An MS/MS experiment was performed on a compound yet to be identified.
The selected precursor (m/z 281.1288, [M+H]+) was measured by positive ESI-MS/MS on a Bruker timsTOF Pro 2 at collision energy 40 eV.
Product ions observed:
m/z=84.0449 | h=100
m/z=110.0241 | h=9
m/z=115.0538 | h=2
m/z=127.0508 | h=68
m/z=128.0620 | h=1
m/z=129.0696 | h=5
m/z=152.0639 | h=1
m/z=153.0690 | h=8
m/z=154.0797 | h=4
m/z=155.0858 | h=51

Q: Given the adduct [M+H]+, what is the neutral mass? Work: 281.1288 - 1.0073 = 280.1215 Da.
There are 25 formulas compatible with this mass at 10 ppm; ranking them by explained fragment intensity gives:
C17H16N2O2 +1.2 ppm, 100%
C7H14F2N8O2 +2.7 ppm, 100%
C14H17FN2O3 -2.8 ppm, 100%
Candidate C17H16N2O2 preferred (+1.2 ppm, RDBE 11); candidates such as C7H14F2N8O2 achieve the same coverage only with more heteroatom kinds.
Diagnostic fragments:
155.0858 C12H11+, loss of C5H6N2O2
154.0797 C12H10+, loss of C5H7N2O2
153.0690 C12H9+, loss of C5H8N2O2
129.0696 C10H9+, loss of C7H8N2O2
127.0508 C5H7N2O2+, loss of C12H10
110.0241 C5H4NO2+, loss of C12H13N
84.0449 C4H6NO+, loss of C13H11NO
Explained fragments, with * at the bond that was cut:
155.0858 *C(C)c1ccc2ccccc2c1
154.0797 *C(C)c1ccc2ccccc2c1
153.0690 *C(C)c1ccc2ccccc2c1
129.0696 *c1ccc2ccccc2c1
These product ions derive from Cc1ncoc1C(=O)NC(C)c1ccc2ccccc2c1, molecular formula C17H16N2O2.
